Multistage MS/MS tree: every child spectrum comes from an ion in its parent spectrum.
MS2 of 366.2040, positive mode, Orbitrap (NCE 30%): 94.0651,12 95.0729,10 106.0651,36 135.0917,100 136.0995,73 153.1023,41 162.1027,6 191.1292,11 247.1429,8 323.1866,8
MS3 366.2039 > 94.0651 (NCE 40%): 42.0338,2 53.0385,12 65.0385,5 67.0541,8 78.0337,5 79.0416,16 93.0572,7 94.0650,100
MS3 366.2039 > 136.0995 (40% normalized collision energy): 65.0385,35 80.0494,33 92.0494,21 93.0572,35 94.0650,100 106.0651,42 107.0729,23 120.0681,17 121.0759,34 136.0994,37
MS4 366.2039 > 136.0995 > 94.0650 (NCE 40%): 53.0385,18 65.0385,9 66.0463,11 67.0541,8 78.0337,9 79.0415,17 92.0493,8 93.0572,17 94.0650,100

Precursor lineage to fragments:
C19H24N7O+ -(C13H16N6O)-> C6H8N+
C19H24N7O+ -(C11H12N5O)-> C8H12N2+ -(C2H4N)-> C6H8N+
What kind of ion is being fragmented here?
[M+H]+
Which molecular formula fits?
C19H23N7O
In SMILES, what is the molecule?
Cc1nnnn1C(Cc1ccccc1)C(=O)NCc1cccc(N(C)C)n1
